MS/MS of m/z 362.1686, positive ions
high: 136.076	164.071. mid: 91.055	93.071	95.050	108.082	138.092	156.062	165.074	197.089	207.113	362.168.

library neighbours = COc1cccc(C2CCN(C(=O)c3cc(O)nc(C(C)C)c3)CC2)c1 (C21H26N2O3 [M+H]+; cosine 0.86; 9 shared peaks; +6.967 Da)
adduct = [M+H]+
formula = C19H21F2N3O2
precursor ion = C19H22F2N3O2+
fragments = 207.113 C11H15N2O2+, 197.089 C10H11F2N2+, 164.071 C9H10NO2+, 156.062 C8H8F2N+, 136.076 C8H10NO+
smiles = CC(C)c1cc(C(=O)N2CCN(c3cc(F)ccc3F)CC2)cc(O)n1
instrument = Bruker timsTOF Pro 2
collision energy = 40 eV
ccs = 196.2
